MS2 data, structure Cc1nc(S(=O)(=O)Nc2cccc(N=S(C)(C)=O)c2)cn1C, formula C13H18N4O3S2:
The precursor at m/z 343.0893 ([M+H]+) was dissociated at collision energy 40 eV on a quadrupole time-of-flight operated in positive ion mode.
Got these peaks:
94.053, 13 [C5H6N2+]
101.018, 14 [C3H5N2S+]
122.048, 18
141.048, 18 [C6H9N2S+]
154.020, 16
160.087, 13
169.043, 63 [C7H9N2OS+]
184.067, 100 [C8H12N2OS+]
Collision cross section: 172.1
